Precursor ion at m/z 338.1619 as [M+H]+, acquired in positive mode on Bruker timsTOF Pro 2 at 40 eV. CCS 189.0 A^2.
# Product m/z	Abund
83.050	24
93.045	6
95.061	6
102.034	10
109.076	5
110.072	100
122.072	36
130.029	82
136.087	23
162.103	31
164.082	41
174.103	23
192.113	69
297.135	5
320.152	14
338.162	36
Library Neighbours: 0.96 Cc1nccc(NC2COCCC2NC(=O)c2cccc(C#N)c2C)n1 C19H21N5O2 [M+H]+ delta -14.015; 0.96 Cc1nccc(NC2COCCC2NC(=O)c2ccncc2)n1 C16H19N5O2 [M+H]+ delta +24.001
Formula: C18H19N5O2
Fragments: 192.113 C10H14N3O+, 130.029 C8H4NO+, 110.072 C5H8N3+
Name: 4-cyano-N-[(3S,4S)-3-[(2-methylpyrimidin-4-yl)amino]oxan-4-yl]benzamide
Smiles: Cc1nccc(NC2COCCC2NC(=O)c2ccc(C#N)cc2)n1
